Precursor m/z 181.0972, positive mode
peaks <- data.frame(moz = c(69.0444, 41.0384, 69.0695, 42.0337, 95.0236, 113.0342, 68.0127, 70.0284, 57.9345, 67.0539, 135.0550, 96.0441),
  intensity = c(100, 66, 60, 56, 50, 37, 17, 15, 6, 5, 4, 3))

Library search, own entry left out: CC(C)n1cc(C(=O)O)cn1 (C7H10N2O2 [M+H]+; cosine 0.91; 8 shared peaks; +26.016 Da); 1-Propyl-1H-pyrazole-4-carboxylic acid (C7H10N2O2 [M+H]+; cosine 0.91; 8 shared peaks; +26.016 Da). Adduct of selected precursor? [M+H]+. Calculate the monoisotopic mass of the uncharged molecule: 180.0899. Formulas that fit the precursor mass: C9H12N2O2 (+0.3 ppm). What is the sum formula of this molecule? C9H12N2O2. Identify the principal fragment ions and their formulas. 135.0550 C7H7N2O+, 113.0342 C4H5N2O2+, 95.0236 C4H3N2O+, 69.0695 C5H9+, 69.0444 C3H5N2+, 67.0539 C5H7+, 41.0384 C3H5+. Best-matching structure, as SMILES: O=C(O)c1cnn(C2CCCC2)c1. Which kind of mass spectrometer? Orbitrap ID-X. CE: NCE 60%.
